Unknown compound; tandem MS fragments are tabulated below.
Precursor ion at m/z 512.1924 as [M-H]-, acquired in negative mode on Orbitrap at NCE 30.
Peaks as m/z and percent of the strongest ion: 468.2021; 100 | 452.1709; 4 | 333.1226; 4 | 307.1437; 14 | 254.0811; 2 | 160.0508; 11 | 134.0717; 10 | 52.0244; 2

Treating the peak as [M-H]- leaves a neutral of 512.1924 + 1.0073 = 513.1997 Da.
Only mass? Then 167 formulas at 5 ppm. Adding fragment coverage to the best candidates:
C28H30ClF2N3O2 +0.4 ppm, 98%
C27H30F2N3O3P +0.8 ppm, 98%
C22H28N9O4P -1.0 ppm, 98%
C28H27N5O5 -3.0 ppm, 98%
Tied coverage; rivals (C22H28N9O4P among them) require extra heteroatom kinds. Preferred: C28H27N5O5, -3.0 ppm, RDBE 18.
Peak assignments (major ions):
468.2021 C27H26N5O3-, loss of carbon dioxide (CO2)
452.1709 C26H22N5O3-, loss of C2H4O2
333.1226 C20H17N2O3-, loss of C8H9N3O2
307.1437 C19H19N2O2-, loss of C9H7N3O3
160.0508 C8H6N3O-, loss of C20H20N2O4
134.0717 C7H8N3-, loss of C21H18N2O5
The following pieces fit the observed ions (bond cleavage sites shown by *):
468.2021 *c1nc(C(=O)NCC2CC2)ccc1-c1cc(OC)c(C=C)cc1C(=O)Nc1ccc(C(=N)N)cc1
452.1709 *Oc1cc(-c2ccc(C(=O)NCC3CC3)nc2*)c(C(=O)Nc2ccc(C(=N)N)cc2)cc1C=C
307.1437 *c1cc(C=C)c(OC)cc1-c1ccc(C(=O)NCC2CC2)nc1*
160.0508 *C(=O)Nc1ccc(C(=N)N)cc1
The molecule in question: Avoralstat (C28H27N5O5), SMILES C=Cc1cc(C(=O)Nc2ccc(C(=N)N)cc2)c(-c2ccc(C(=O)NCC3CC3)nc2C(=O)O)cc1OC.
How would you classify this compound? Anilides
